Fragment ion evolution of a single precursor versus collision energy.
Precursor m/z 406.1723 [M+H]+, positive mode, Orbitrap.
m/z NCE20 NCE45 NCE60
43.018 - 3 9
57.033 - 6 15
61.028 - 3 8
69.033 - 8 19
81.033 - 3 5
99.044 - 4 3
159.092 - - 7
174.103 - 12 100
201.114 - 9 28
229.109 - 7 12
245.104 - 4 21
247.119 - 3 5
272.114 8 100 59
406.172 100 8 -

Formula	C18H23N5O6
Class	Pteridines and derivatives
Np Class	Alkaloids / Pseudoalkaloids / pteridine alkaloids
Smiles	Cc1cc2nc3c(=O)[nH]c(=O)nc-3n(CC(O)C(O)C(O)CO)c2cc1N(C)C
Name	Roseoflavin
